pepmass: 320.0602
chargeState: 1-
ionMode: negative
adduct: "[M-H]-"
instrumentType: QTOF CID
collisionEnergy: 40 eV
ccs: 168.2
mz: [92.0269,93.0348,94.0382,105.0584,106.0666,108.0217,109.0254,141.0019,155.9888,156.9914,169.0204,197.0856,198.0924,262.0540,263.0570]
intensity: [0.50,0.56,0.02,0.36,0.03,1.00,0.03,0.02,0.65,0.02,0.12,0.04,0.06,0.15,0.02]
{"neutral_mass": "321.0671", "precursor_ion": "C15H14NO5S-", "fragments": "262.0540 C13H12NO3S-, 169.0204 C7H7NO2S-, 155.9888 C6H4O3S-, 105.0584 C7H7N-, 93.0348 C6H5O-, 92.0269 C6H4O-", "formula": "C15H15NO5S", "rdbe": "9", "groups": "carboxylic acid; aniline nitrogen; sulfonamide; benzene ring", "smiles": "Cc1cccc(NS(=O)(=O)c2ccc(OCC(=O)O)cc2)c1"}
